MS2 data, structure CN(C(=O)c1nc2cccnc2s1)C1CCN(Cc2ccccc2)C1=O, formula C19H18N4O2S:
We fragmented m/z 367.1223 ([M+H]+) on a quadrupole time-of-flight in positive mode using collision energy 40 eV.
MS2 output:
91.054  100 "C7H7+", 120.081  3 "C8H10N+", 135.002  5 "C6H3N2S+", 162.997  7 "C7H3N2OS+", 203.119  19 "C12H15N2O+"
CCS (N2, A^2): 185.2
